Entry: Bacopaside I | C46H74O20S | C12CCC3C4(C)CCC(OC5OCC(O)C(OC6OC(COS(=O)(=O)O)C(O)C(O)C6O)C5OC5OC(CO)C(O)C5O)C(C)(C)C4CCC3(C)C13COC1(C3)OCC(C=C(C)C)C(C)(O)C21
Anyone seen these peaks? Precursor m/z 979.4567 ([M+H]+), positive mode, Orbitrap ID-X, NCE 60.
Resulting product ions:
productMz = [67.054, 69.033, 73.028, 81.070, 85.028, 95.085, 97.028, 107.085, 115.039, 119.085];
ab = [31, 82, 35, 31, 100, 43, 93, 31, 31, 30];
